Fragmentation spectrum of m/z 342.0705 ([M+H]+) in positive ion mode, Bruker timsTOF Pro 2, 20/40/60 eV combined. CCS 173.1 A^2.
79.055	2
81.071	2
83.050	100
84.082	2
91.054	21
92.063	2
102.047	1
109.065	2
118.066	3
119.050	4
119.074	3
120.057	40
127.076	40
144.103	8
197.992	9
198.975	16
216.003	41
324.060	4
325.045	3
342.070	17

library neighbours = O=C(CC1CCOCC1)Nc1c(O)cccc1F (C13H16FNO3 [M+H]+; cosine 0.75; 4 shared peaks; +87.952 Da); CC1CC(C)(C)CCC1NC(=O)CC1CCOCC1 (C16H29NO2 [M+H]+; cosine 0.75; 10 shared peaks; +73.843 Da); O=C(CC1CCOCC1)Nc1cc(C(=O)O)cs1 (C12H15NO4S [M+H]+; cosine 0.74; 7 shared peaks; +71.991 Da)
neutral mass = 341.0627
formula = C15H20BrNO3
precursor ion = C15H21BrNO3+
fragments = 216.003 C8H11BrNO+, 127.076 C7H11O2+, 120.057 C8H8O+, 91.054 C7H7+, 83.050 C5H7O+
smiles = O=C(CC1CCOCC1)NC(CO)c1cccc(Br)c1
